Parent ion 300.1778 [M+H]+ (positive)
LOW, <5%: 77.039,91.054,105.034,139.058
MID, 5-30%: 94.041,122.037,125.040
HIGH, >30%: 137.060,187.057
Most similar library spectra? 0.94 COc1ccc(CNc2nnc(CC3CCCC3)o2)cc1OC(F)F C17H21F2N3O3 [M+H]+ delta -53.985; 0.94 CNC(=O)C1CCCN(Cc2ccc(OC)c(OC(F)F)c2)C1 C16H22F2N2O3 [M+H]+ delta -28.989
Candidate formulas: C16H23F2NO2 (+2.8 ppm), C11H26FN3O3S (+8.8 ppm), C11H21F4N5 (-9.3 ppm); 17 CHNOPSFCl formulas within 10 ppm
Assigned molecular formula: C16H23F2NO2
Candidate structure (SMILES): COc1ccc(CNCC2CCCCC2)cc1OC(F)F
Instrument: Bruker timsTOF Pro 2
CE: stepped 20/40/60 eV
CCS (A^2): 175.6
